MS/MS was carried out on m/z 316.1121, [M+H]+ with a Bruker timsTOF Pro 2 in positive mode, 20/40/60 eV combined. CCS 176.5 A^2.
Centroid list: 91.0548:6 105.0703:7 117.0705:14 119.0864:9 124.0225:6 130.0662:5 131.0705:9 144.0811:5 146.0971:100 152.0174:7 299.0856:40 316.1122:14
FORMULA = C16H17N3O2S
SMILES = NC(=O)c1ccsc1NC(=O)CN1CCc2ccccc2C1
